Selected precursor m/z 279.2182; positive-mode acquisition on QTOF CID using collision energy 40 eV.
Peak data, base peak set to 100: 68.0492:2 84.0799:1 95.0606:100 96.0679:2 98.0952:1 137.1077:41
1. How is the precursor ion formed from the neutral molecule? [M+H]+
2. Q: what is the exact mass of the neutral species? 278.2107
3. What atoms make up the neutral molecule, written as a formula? C15H26N4O
4. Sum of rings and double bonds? 5
5. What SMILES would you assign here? Cc1nn(C(C)C)cc1CN(C)C1CCCCNC1=O
